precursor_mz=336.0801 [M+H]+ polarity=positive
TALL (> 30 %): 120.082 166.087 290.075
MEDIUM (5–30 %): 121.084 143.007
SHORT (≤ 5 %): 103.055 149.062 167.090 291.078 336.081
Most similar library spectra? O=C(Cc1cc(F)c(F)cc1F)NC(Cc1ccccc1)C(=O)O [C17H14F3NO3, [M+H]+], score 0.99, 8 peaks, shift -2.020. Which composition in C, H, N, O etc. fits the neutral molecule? C17H15ClFNO3. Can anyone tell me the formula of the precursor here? C17H16ClFNO3+. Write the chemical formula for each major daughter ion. 290.075 C16H14ClFNO+, 143.007 C7H5ClF+. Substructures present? carboxylic acid; amide; benzene ring; aryl fluoride; aryl chloride. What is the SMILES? O=C(Cc1c(F)cccc1Cl)NC(Cc1ccccc1)C(=O)O. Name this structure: (2R)-2-[2-(2-chloro-6-fluorophenyl)acetamido]-3-phenylpropanoic acid. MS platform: Bruker timsTOF Pro 2. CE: 20 eV. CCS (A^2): 167.1.
